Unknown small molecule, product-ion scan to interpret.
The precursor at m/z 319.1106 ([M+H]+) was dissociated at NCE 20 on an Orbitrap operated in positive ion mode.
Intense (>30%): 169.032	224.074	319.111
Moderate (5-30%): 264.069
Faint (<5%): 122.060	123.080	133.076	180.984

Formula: C16H18N2O3S
Groups: sulfonamide, benzene ring, pyridine
Smiles: Cc1ccc(S(=O)(=O)N2CC(Oc3cccnc3)C2)cc1C
Name: 3-{[1-(3,4-dimethylbenzenesulfonyl)azetidin-3-yl]oxy}pyridine
